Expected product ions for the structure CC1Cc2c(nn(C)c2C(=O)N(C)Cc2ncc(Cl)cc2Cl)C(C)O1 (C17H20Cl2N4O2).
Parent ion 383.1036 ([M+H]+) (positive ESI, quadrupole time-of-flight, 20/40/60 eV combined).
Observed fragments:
80.0500, 7 / 94.0651, 4 / 121.0765, 7 / 147.0918, 3 / 149.0716, 100 / 159.9724, 16
175.0876, 15 / 191.0145, 14 / 193.0978, 61 / 216.9943, 16 / 365.0929, 26 / 383.1036, 42
Ion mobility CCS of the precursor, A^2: 190.9
